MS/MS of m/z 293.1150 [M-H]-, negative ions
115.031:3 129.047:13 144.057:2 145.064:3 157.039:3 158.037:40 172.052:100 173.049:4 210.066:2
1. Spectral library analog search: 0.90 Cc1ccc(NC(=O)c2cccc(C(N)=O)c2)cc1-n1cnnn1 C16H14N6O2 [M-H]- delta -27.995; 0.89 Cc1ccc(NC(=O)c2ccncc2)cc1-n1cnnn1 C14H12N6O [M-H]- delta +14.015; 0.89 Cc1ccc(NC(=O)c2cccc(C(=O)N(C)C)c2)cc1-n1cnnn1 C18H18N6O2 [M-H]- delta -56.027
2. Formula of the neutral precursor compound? C15H14N6O
3. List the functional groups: amide; benzene ring; pyridine
4. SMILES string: Cc1cccc(C(=O)Nc2cccc(-n3nnnc3C)c2)n1
5. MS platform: Bruker timsTOF Pro 2
6. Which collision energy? 40 eV
7. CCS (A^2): 174.7
